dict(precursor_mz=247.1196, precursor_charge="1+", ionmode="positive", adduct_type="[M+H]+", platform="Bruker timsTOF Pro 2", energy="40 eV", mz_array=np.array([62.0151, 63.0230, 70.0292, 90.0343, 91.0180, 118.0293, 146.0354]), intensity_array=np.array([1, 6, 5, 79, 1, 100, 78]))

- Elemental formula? C12H14N4O2
- Enter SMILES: CC1COCCN1C(=O)c1ccc2[nH]nnc2c1
- Compound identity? 5-(3-methylmorpholine-4-carbonyl)-1H-1,2,3-benzotriazole
